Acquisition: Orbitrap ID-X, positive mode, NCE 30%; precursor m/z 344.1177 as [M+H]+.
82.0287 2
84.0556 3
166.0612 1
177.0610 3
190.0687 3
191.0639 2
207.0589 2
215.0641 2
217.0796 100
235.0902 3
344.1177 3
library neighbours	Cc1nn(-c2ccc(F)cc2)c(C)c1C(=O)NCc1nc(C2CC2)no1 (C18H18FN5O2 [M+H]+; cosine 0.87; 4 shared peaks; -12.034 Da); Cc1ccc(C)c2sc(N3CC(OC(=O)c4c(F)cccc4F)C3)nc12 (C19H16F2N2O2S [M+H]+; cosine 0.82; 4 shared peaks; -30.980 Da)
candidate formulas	C16H17N5O2S (+0.4 ppm), C11H20F3N5S2 (-2.3 ppm), C14H24Cl2FNO3 (-3.8 ppm), C11H17F4N5OS (+4.2 ppm), C18H18ClN3O2 (+4.9 ppm); 34 CHNOPSFCl formulas within 5 ppm
formula	C16H17N5O2S
fragments	217.0796 C12H13N2S+
groups	ester, benzene ring, thiazole
smiles	n1nn(C)cc1C(=O)OC1CN(c2nc3c(C)ccc(C)c3s2)C1
